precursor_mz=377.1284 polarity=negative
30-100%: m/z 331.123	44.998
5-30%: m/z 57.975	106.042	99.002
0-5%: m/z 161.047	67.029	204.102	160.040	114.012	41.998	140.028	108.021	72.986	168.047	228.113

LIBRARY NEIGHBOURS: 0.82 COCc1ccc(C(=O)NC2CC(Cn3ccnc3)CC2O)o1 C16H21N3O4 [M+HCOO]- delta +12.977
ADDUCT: [M+HCOO]-
NEUTRAL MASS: 332.1307
FORMULA: C16H20N4O2S
RDBE: 9
SMILES: O=C(NC1CN(c2nnc(C)s2)C1)c1ccc(OC(C)C)cc1
INSTRUMENT: Orbitrap ID-X
COLLISION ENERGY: stepped or merged NCE 15/20/60
